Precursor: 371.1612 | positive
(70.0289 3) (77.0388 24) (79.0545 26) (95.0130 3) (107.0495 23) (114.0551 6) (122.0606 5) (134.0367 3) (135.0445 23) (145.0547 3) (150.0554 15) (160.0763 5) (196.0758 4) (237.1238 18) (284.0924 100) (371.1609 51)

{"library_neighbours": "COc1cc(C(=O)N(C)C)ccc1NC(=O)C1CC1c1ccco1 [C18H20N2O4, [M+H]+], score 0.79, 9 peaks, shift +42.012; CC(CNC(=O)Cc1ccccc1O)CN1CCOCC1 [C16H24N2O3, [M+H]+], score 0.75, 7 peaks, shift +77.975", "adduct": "[M+H]+", "formula": "C20H22N2O5", "fragments": "284.0924 C16H14NO4+, 79.0545 C6H7+, 77.0388 C6H5+", "diagnostic_ions": "135.0445 = methylenedioxybenzyl or methoxybenzoyl; 77.0388 = phenyl", "groups": "amide; methoxy; benzene ring; morpholine; furan", "smiles": "COc1ccc(C(=O)N2CCOCC2)cc1NC(=O)C1CC1c1ccco1", "name": "2-(furan-2-yl)-N-[2-methoxy-5-(morpholine-4-carbonyl)phenyl]cyclopropane-1-carboxamide", "instrument": "Bruker timsTOF Pro 2", "collision_energy": "20/40/60 eV combined", "ccs": "197.5"}
